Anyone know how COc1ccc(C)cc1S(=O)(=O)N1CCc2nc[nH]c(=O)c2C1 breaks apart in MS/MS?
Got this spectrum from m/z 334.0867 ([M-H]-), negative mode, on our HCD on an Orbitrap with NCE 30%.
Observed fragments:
121.0402:100 148.0511:11 185.0271:64 334.0865:11
